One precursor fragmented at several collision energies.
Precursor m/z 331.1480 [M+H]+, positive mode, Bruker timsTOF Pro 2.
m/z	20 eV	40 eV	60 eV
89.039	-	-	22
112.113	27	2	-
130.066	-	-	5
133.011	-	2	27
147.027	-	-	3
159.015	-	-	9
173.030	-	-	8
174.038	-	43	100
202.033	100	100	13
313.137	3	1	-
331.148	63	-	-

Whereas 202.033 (C11H8NOS+) is the most intense fragment under gentle conditions, 174.038 (C10H8NS+) prevails under harsh ones.
fragments: 202.033 C11H8NOS+; 174.038 C10H8NS+; 112.113 C7H14N+; 89.039 C7H5+
formula: C18H22N2O2S
smiles: Cc1nc(-c2ccc(C(=O)N3CCCCCC3CO)cc2)cs1
